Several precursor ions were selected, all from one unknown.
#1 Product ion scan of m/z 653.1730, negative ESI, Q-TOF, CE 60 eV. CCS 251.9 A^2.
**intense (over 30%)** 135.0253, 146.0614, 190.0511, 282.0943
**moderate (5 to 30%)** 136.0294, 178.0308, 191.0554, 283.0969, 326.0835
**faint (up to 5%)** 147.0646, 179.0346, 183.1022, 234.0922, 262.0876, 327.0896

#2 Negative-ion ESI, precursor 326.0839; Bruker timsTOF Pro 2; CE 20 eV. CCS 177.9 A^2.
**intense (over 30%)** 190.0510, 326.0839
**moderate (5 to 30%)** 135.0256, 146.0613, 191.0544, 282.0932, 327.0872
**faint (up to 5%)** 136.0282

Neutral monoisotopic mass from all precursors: 327.0901 from 653.1730 as [2M-H]-; 327.0912 from 326.0839 as [M-H]-.
Formula: C18H14FNO4
Fragments: from the [2M-H]- precursor, 326.0835 C18H13FNO4-, 190.0511 C10H8NO3-, 178.0308 C9H5FNO2-, 146.0614 C9H8NO-, 135.0253 C8H4FO-
Smiles: Cc1cc(C)c(C(=O)O)cc1NC(=O)c1cc2cccc(F)c2o1
